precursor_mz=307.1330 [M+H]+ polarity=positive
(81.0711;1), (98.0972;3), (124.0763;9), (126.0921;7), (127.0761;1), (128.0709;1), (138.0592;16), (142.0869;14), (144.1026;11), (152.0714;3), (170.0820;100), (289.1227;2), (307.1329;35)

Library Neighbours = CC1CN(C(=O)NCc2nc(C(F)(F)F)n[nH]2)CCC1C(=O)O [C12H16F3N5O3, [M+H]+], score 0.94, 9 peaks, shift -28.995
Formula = C12H22N2O5S
Fragments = 170.0820 C8H12NO3+; 142.0869 C7H12NO2+; 138.0592 C4H12NO2S+
Smiles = CC1CN(C(=O)NCC(C)S(C)(=O)=O)CCC1C(=O)O
Instrument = Bruker timsTOF Pro 2
Collision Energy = 20 eV
Ccs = 167.8
